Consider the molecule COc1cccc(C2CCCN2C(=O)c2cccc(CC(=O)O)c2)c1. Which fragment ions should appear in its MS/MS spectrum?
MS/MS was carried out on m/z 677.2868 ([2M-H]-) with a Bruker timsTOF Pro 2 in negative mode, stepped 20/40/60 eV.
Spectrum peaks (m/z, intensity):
    133.0655 79 [C9H9O-]
    174.0920 21 [C11H12NO-]
    202.0875 107 [C12H12NO2-]
    262.1245 71 [C18H16NO-]
    266.1191 44 [C17H16NO2-]
    294.1510 999 [C19H20NO2-]
    338.1412 627 [C20H20NO4-]
CCS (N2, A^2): 248.6
